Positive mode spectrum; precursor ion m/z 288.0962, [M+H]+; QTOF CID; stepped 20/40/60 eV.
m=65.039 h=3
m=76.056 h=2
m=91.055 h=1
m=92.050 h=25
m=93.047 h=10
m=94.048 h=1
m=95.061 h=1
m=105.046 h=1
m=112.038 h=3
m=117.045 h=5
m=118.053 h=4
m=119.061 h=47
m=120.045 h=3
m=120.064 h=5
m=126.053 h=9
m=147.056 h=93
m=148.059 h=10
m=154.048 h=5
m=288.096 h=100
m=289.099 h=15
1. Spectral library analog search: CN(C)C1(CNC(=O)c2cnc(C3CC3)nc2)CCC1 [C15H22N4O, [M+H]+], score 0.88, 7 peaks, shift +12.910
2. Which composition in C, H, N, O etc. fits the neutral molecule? C12H12F3N3O2
3. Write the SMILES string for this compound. CN(CC(F)(F)F)C(=O)Cn1ccc(-c2ccco2)n1
